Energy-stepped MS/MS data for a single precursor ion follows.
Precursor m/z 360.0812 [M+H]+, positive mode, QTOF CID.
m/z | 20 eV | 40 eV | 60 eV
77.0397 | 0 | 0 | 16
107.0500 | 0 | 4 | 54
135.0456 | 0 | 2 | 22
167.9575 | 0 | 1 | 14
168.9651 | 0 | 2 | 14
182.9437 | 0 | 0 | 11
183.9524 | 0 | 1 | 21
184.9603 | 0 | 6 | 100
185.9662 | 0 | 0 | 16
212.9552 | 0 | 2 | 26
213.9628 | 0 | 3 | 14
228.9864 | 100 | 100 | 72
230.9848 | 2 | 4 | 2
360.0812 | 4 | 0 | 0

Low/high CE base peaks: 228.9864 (C9H10BrO2+) / 184.9603 (C7H6BrO+).
1. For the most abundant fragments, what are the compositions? 228.9864 C9H10BrO2+, 213.9628 C8H7BrO2+, 212.9552 C8H6BrO2+, 184.9603 C7H6BrO+, 183.9524 C7H5BrO+, 182.9437 C7H4BrO+, 168.9651 C7H6Br+, 167.9575 C7H5Br+
2. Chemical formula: C15H22BrNO4
3. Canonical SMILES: COc1cc(Br)c(CNCC2(O)CCOCC2)cc1OC
